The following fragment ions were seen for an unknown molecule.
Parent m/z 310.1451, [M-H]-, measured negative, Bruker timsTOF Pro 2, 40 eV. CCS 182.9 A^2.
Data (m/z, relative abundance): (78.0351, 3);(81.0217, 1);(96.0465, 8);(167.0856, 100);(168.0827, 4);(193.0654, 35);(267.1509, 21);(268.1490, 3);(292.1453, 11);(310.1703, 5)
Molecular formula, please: C19H21NO3. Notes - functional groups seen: amide, alcohol, benzene ring, pyrrolidine. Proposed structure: O=C(Cc1ccc(-c2ccccc2)cc1)N1CC(O)CC1CO. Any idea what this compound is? 2-{[1,1'-biphenyl]-4-yl}-1-[(2S,4R)-4-hydroxy-2-(hydroxymethyl)pyrrolidin-1-yl]ethan-1-one.
